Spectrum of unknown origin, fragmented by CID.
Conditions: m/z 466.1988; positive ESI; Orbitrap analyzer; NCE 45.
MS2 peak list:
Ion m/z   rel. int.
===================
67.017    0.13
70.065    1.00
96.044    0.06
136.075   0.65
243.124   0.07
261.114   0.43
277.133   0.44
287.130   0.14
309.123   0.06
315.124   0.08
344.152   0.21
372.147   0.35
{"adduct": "[M+H]+", "formula": "C26H23N7O2", "smiles": "N1(C(=O)C#CC)CCCC1c1nc(-c2ccc(C(=O)Nc3ccccn3)cc2)c2c(N)nccn12", "name": "Acalabrutinib"}
